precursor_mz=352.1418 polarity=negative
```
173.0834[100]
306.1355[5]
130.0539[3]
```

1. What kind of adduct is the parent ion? [M+HCOO]-
2. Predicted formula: C17H17N5O
3. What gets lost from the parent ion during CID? CH2O2 (formic acid from the adduct) to 306.1355
4. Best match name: DDX3-IN-1
5. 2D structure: n1nn(-c2ccc(NC(=O)Nc3ccccc3C)cc2)cc1C
6. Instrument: Orbitrap ID-X
7. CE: NCE 20%
